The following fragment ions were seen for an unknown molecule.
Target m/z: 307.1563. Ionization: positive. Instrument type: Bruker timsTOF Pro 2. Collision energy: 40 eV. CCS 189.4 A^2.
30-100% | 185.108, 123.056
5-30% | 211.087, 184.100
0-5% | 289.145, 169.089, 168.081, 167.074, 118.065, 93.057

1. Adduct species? [M+H]+
2. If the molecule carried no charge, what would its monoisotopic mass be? 306.1481
3. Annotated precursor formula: C18H19N4O+
4. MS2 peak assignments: 211.087 C13H11N2O+, 185.108 C12H13N2+, 123.056 C6H7N2O+
5. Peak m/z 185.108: C12H13N2+
6. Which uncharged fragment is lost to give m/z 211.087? C5H8N2
7. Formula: C18H18N4O
8. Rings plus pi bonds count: 12
9. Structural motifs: amide, benzene ring, pyridine, pyrazole
10. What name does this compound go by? 4,5-dimethyl-N-{4-[(pyridin-4-yl)methyl]phenyl}-1H-pyrazole-3-carboxamide
11. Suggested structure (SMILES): Cc1[nH]nc(C(=O)Nc2ccc(Cc3ccncc3)cc2)c1C
